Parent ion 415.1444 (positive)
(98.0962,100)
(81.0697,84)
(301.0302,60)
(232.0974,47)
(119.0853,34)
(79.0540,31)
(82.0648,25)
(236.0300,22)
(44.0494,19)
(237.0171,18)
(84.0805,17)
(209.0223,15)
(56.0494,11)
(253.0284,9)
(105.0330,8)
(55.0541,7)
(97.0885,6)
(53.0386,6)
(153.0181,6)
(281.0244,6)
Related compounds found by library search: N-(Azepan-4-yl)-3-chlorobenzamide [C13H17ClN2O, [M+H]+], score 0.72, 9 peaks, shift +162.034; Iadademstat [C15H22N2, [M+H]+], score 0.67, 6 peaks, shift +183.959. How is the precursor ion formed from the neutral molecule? [M+H]+. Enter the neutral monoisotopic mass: 414.1378. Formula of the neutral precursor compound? C17H20F6N2O3. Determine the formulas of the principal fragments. 301.0302 C11H7F6O3+, 98.0962 C6H12N+, 81.0697 C6H9+. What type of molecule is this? Benzenoids > Benzene and substituted derivatives > Benzoic acids and derivatives. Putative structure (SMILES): O=C(NCC1CCCCN1)c1cc(OCC(F)(F)F)ccc1OCC(F)(F)F. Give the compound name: flecainide. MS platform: Orbitrap ID-X. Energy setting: NCE 60.
